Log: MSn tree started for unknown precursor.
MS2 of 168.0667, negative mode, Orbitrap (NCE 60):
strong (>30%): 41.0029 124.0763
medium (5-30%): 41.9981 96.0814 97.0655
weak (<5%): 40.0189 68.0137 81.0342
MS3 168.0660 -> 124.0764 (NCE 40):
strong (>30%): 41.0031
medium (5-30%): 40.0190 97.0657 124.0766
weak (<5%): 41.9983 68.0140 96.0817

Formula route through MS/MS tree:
C8H10NO3- -(CO2)-> C7H10NO-
Adduct	[M-H]-
Formula	C8H11NO3
Smiles	CC(C)(C)c1ncc(C(=O)O)o1
